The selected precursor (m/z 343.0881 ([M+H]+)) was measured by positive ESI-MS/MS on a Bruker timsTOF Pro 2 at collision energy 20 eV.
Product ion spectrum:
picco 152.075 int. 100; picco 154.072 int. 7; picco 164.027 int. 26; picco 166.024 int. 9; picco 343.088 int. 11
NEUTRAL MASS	342.0805
PRECURSOR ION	C15H20ClN2O3S+
FRAGMENTS	164.027 C9H7ClN+; 152.075 C5H14NO2S+
FORMULA	C15H19ClN2O3S
RDBE	7
GROUPS	amide; sulfone; benzene ring; indole; aryl chloride
SMILES	CS(=O)(=O)CC(C)N(C)C(=O)Cc1c[nH]c2cc(Cl)ccc12
